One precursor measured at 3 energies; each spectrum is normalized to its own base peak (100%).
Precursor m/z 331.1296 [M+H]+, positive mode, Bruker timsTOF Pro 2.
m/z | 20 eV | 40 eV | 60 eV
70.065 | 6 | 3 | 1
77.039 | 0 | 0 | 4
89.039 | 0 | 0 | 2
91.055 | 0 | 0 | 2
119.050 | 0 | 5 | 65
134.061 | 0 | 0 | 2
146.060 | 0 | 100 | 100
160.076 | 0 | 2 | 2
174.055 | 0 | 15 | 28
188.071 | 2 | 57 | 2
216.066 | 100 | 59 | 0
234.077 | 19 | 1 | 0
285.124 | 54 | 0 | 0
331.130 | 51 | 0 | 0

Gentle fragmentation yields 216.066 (C12H10NO3+) as the main ion, while stronger fragmentation makes 146.060 (C9H8NO+) the main ion.
FORMULA: C17H18N2O5
SMILES: C1CCC(C(=O)O)N1C(=O)c1nc(-c2ccc(OC)cc2)oc1C
